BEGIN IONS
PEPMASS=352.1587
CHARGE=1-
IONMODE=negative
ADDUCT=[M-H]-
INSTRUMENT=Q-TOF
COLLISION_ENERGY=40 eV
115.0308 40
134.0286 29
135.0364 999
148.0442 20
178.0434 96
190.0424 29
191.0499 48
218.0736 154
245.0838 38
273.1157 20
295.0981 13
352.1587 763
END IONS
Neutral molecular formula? C19H20FN5O. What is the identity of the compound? 6-fluoro-N-{[(2R,3S)-1-methyl-2-(pyridin-3-yl)pyrrolidin-3-yl]methyl}-1H-1,3-benzodiazole-4-carboxamide. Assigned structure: CN1CCC(CNC(=O)c2cc(F)cc3[nH]cnc23)C1c1cccnc1.
